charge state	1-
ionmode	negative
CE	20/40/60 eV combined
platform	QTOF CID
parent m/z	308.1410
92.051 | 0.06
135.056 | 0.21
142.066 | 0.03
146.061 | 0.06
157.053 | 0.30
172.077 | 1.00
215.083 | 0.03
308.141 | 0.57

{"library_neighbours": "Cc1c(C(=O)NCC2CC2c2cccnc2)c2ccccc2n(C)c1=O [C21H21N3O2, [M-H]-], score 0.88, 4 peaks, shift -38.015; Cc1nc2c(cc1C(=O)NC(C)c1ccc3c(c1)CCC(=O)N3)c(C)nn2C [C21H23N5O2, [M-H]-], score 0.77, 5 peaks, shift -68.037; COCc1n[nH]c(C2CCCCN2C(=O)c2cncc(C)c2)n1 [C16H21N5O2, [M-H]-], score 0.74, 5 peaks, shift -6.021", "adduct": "[M-H]-", "formula": "C18H19N3O2", "fragments": "172.077 C11H10NO-; 157.053 C10H7NO-; 146.061 C9H8NO-; 135.056 C7H7N2O-; 92.051 C6H6N-", "groups": "amide; lactam; benzene ring; pyridine", "smiles": "Cc1ccc(C(=O)NC(C)c2ccc3c(c2)CC(=O)N3C)cn1"}
